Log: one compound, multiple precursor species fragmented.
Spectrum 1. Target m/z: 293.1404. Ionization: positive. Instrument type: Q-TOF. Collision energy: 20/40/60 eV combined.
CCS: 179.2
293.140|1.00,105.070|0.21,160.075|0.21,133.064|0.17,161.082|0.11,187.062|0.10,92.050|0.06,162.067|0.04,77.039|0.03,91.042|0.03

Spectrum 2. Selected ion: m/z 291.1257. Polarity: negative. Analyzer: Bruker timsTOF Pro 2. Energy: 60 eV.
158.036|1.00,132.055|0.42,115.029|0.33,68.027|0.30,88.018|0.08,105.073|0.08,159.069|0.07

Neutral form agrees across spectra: 292.1331 from 293.1404 as [M+H]+, 292.1330 from 291.1257 as [M-H]-.
1. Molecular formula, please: C17H16N4O
2. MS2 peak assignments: from the [M+H]+ precursor, 187.062 C9H7N4O+, 161.082 C8H9N4+, 133.064 C9H9O+, 105.070 C8H9+, 92.050 C6H6N+
3. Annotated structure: Cc1ccccc1CC(=O)Nc1cccc(-n2cnnc2)c1
